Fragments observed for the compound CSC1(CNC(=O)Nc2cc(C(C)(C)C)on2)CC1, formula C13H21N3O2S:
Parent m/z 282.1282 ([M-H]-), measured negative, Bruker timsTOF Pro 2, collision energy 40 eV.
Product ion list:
**Dominant (>30%)** 124.0761 [C7H10NO-],181.0855 [C8H11N3O2-]
**Intermediate (5-30%)** 138.0787 [C7H10N2O-],139.0872 [C7H11N2O-],282.1276 [C13H20N3O2S-]
CCS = 176.4
